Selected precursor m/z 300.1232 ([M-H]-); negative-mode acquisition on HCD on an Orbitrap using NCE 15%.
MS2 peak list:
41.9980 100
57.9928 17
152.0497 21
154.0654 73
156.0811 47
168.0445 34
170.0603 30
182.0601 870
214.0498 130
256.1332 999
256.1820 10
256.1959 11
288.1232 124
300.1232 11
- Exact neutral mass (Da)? 301.1314
- Ion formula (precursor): C17H18NO4-
- Formula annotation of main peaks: 256.1332 C16H18NO2-; 214.0498 C12H8NO3-; 182.0601 C12H8NO-
- Identify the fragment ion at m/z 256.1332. C16H18NO2-
- Mass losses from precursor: CO2 (carbon dioxide) to 256.1332
- Do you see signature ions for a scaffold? 41.9980 = cyanate
- Identify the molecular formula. C17H19NO4
- What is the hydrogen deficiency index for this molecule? 9
- Predicted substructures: carboxylic acid, carbamate, benzene ring
- Best-matching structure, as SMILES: C(C)(C)(C)OC(=O)NC(C(=O)O)c1ccc2ccccc2c1
